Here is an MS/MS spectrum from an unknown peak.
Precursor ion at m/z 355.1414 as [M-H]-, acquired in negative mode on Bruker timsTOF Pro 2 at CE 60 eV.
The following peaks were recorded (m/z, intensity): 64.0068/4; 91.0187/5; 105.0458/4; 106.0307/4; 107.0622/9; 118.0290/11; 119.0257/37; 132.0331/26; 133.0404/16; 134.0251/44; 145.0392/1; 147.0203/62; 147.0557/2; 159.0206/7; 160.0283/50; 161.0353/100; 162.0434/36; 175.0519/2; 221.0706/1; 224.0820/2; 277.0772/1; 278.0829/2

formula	C18H20N4O4
groups	amide; lactam; methoxy; benzene ring; pyrazole
smiles	COc1ccc2c(c1)N(C(=O)c1n[nH]c3c1CC(C)OC3C)CC(=O)N2
